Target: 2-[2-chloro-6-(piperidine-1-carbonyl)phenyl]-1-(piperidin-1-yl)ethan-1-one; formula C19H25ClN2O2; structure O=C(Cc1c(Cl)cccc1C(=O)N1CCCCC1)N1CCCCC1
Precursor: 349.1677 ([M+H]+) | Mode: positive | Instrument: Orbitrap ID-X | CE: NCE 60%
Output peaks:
m=236.0836 h=999
m=180.0210 h=999
m=153.0100 h=543
m=178.9894 h=427
m=122.9995 h=264
m=168.0211 h=229
m=150.9944 h=161
m=264.0784 h=131
m=69.0698 h=89
m=84.0806 h=74
m=86.0963 h=70
m=241.1440 h=49
m=125.0152 h=47
m=169.0050 h=44
